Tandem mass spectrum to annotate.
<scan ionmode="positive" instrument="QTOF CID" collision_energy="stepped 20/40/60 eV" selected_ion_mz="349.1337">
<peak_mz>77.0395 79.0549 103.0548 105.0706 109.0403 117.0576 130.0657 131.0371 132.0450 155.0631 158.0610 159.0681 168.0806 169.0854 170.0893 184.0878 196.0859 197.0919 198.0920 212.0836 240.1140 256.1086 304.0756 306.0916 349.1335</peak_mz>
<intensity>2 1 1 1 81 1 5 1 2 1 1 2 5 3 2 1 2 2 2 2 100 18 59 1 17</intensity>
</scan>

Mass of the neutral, [M+H]+ basis: 349.1337 - 1.0073 = 348.1264 Da
formula_candidates=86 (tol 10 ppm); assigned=C16H20N4O3S; error=+2.3 ppm; rdbe=9
How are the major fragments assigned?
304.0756 C14H14N3O3S+, loss of dimethylamine or ethylamine (C2H7N)
240.1140 C14H14N3O+, loss of C2H7NO2S
130.0657 C9H8N+, loss of C7H13N3O3S
109.0403 C5H5N2O+, loss of C11H16N2O2S
Parts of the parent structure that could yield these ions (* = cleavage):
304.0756 *S(=O)(=O)c1ccc2c(c1)CCCN2C(=O)c1ccnn1C
240.1140 *c1ccc2c(c1)CCCN2C(=O)c1ccnn1C
130.0657 *c1ccc2c(c1)CCCN2*
109.0403 *C(=O)c1ccnn1C
Thus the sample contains N,N-dimethyl-1-(1-methyl-1H-pyrazole-5-carbonyl)-1,2,3,4-tetrahydroquinoline-6-sulfonamide (C16H20N4O3S), drawn as CN(C)S(=O)(=O)c1ccc2c(c1)CCCN2C(=O)c1ccnn1C.
